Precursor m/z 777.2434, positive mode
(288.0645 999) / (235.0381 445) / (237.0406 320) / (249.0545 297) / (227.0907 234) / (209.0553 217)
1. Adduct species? [2M+H]+
2. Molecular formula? C16H17ClN8O2
3. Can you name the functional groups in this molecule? amide, benzene ring, aryl chloride
4. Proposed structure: Cc1nc(-c2ccc(NC(=O)c3cn(CC(=O)N(C)C)nn3)cc2Cl)n[nH]1
5. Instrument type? Bruker timsTOF Pro 2
6. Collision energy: 60 eV
7. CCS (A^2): 213.3
